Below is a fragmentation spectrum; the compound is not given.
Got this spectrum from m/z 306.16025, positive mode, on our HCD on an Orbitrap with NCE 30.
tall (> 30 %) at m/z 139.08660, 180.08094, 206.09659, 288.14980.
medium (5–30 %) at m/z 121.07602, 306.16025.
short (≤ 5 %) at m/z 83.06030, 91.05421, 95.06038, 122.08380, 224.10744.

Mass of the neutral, [M+H]+ basis: 306.16025 - 1.0073 = 305.1530 Da
Candidate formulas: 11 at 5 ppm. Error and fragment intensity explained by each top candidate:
C19H19N3O +0.5 ppm, 100%
C11H20F5N3O +1.0 ppm, 29%
C9H17F2N9O +1.8 ppm, 99%
C11H23N5O3S +2.7 ppm, 66%
C16H20FN3O2 -3.2 ppm, 51%
Since C19H19N3O explains more fragment intensity than any rival, it was chosen (+0.5 ppm, RDBE 12).
Fragments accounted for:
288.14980 C19H18N3+, loss of water (H2O)
206.09659 C15H12N+, loss of C4H8N2O
180.08094 C13H10N+, loss of C6H10N2O
139.08660 C7H11N2O+, loss of C12H9N
121.07602 C7H9N2+, loss of C12H11NO
Pieces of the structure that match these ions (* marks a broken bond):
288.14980 *C(Cn1ccc(C)n1)Cn1c2ccccc2c2ccccc21
206.09659 *CC(*)Cn1c2ccccc2c2ccccc21
180.08094 *Cn1c2ccccc2c2ccccc21
139.08660 *CC(O)Cn1ccc(C)n1
So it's Cc1ccn(CC(O)Cn2c3ccccc3c3ccccc32)n1, which fits C19H19N3O.
Stereo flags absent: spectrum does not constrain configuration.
